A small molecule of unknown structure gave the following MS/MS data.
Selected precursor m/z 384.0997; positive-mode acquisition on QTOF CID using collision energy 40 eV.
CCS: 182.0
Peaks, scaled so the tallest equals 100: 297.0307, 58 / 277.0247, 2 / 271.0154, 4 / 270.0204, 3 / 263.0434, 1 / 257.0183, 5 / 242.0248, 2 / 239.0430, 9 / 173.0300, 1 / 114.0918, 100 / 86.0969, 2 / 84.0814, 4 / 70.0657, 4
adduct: [M+H]+
formula: C17H16F3N3O2S
smiles: N#Cc1c(C(F)(F)F)cc(-c2ccco2)nc1SCCN1CCOCC1
